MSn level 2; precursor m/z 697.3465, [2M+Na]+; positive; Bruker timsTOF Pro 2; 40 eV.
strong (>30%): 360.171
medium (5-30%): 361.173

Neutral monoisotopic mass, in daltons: 337.1802
What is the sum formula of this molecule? C17H24FN3O3
